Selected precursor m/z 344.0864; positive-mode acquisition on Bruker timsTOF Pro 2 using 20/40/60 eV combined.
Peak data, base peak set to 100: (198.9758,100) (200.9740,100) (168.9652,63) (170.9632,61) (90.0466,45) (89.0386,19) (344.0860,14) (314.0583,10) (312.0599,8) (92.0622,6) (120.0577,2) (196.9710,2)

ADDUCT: [M+H]+
NEUTRAL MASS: 343.0783
PRECURSOR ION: C15H23BrNO3+
FRAGMENTS: 312.0599 C14H19BrNO2+, 198.9758 C8H8BrO+, 168.9652 C7H6Br+, 90.0466 C7H6+, 89.0386 C7H5+
FORMULA: C15H22BrNO3
SMILES: C(NCc1ccc(Br)cc1OC)C1(OC)CCOCC1
